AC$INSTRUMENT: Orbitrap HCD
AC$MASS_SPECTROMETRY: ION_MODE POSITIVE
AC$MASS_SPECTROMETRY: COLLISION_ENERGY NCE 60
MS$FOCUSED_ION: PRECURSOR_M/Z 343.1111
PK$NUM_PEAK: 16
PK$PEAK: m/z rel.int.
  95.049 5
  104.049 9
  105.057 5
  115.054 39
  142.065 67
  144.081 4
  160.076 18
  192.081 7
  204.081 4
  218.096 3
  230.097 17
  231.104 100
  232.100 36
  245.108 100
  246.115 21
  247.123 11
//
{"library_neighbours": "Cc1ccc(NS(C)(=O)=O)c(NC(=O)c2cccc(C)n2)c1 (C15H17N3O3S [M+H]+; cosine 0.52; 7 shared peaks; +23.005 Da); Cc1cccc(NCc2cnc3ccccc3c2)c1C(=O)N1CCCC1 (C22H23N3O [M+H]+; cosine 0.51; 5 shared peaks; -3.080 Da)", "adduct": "[M+H]+", "formula": "C18H18N2O3S", "smiles": "N(c1ccccc1COC)S(=O)(=O)c1cccc2cc(C)cnc12"}
